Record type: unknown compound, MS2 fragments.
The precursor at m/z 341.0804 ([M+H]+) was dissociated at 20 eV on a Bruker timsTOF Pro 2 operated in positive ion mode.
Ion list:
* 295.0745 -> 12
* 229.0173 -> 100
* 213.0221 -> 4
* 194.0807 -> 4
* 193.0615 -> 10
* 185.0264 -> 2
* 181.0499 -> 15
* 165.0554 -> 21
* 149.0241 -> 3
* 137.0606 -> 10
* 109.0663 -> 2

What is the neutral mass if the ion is [M+H]+? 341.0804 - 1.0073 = 340.0731 Da.
Formula: C14H16N2O6S, +0.6 ppm, RDBE 8 (one of 115 candidates at 10 ppm).
Top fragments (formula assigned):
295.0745 C13H15N2O4S+, loss of formic acid (or H2O + CO) (CH2O2)
229.0173 C9H9O5S+, loss of C5H8N2O
213.0221 C9H9O4S+, loss of C5H8N2O2
165.0554 C9H9O3+, loss of C5H8N2O3S
149.0241 C8H5O3+, loss of C6H12N2O3S
137.0606 C8H9O2+, loss of C6H8N2O4S
Candidate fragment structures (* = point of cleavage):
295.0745 *Cc1cc(S(=O)(=O)Nc2cnoc2CC)ccc1OC
229.0173 *S(=O)(=O)c1ccc(OC)c(CC(=O)O)c1
213.0221 *C(=O)Cc1cc(S(*)(=O)=O)ccc1OC
165.0554 *c1ccc(OC)c(CC(=O)O)c1
Compound: 2-{5-[(5-ethyl-1,2-oxazol-4-yl)sulfamoyl]-2-methoxyphenyl}acetic acid. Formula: C14H16N2O6S. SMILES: CCc1oncc1NS(=O)(=O)c1ccc(OC)c(CC(=O)O)c1.
